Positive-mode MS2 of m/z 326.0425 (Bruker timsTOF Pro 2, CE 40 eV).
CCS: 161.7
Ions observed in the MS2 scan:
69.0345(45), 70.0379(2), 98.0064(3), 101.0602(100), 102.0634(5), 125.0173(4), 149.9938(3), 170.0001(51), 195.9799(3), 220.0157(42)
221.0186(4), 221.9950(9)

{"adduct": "[M+H]+", "fragments": "101.0602 C5H9O2+; 69.0345 C4H5O+", "formula": "C10H10F3N3O4S", "rdbe": "6", "groups": "ester; amide; methoxy; trifluoromethyl", "smiles": "COC(=O)C1CCC(C(=O)Nc2nnc(C(F)(F)F)s2)O1", "name": "methyl (2R,5S)-5-{[5-(trifluoromethyl)-1,3,4-thiadiazol-2-yl]carbamoyl}oxolane-2-carboxylate"}
